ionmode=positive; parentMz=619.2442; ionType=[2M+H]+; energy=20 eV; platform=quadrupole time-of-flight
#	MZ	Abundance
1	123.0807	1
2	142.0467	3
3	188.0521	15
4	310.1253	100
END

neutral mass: 309.1176
formula: C16H17F2NO3
precursor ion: C32H35F4N2O6+
fragments: 310.1253 C16H18F2NO3+; 188.0521 C8H8F2NO2+
rdbe: 8
smiles: O=C(CC1=CCCCC1)NC(C(=O)O)c1cc(F)ccc1F
name: 2-[2-(cyclohex-1-en-1-yl)acetamido]-2-(2,5-difluorophenyl)acetic acid
